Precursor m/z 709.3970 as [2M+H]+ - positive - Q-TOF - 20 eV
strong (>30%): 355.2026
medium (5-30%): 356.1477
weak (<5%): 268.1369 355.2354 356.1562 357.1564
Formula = C21H26N2O3
Fragments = 355.2026 C21H27N2O3+
Smiles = CCCOc1ccccc1NC(=O)c1ccc(CN2CCOCC2)cc1
Name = 4-[(morpholin-4-yl)methyl]-N-(2-propoxyphenyl)benzamide
